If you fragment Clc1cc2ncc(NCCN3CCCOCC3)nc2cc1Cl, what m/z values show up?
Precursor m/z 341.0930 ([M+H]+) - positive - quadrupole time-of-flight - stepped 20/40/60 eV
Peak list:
- +++ [>30%]: 240.0094 / 341.0935
- ++ [5-30%]: 196.9673 / 128.1078 / 212.9984 / 100.0765 / 197.9654
- + [<5%]: 178.0296
